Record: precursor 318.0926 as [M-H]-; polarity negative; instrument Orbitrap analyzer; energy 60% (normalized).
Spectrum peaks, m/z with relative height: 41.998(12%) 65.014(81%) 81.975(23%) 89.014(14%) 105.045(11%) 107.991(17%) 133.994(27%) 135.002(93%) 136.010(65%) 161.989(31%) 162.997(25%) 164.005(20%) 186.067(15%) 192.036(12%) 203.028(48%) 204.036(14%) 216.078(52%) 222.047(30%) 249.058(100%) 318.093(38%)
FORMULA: C15H17N3O3S
FRAGMENTS: 222.047 C10H10N2O2S-, 203.028 C10H7N2OS-, 164.005 C7H4N2OS-, 162.997 C7H3N2OS-, 161.989 C7H2N2OS-, 136.010 C6H4N2S-, 135.002 C6H3N2S-, 133.994 C6H2N2S-
SMILES: Cc1c(C(=O)N2CCOCC2)sc(NC(=O)C2CC2)c1C#N
